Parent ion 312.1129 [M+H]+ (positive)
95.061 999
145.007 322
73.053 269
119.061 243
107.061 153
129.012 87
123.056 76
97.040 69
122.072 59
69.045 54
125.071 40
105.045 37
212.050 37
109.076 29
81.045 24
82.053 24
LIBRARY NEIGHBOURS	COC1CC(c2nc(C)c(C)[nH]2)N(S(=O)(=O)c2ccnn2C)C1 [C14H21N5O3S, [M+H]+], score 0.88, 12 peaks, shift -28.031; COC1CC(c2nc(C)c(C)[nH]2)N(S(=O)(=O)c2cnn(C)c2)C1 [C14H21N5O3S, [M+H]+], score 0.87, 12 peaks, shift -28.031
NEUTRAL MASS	311.1052
FORMULA	C12H17N5O3S
FRAGMENTS	145.007 C4H5N2O2S+; 129.012 C4H5N2OS+; 119.061 C7H7N2+; 107.061 C6H7N2+; 95.061 C5H7N2+
SMILES	COC1CC(c2ncc[nH]2)N(S(=O)(=O)c2ccnn2C)C1
INSTRUMENT	Bruker timsTOF Pro 2
COLLISION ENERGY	40 eV
CCS	164.6
